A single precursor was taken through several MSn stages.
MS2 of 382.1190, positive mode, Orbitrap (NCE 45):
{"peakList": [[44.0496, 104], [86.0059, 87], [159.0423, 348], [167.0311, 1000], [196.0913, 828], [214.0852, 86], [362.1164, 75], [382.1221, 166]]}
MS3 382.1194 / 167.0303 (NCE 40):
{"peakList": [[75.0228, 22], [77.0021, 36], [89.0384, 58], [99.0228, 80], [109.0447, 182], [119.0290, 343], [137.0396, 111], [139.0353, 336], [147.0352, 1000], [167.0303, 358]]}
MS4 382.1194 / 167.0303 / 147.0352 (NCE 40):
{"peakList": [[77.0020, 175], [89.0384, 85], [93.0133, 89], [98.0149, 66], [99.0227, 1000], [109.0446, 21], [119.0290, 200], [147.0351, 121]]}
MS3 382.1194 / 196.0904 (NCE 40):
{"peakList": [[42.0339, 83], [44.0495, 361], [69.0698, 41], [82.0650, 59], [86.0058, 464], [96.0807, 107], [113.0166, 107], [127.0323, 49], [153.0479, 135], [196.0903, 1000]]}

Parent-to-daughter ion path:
C18H19F3N3OS+, minus C9H14FN3S gives C9H5F2O+
C18H19F3N3OS+, minus C9H5F3O gives C9H14N3S+
Precursor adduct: [M+H]+
Deduce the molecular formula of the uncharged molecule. C18H18F3N3OS
Annotated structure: O=C(Cc1ccc(C(F)(F)F)cc1)N1CC2CN(c3nccs3)CC2C1
So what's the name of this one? 1-[5-(1,3-thiazol-2-yl)-octahydropyrrolo[3,4-c]pyrrol-2-yl]-2-[4-(trifluoromethyl)phenyl]ethan-1-one
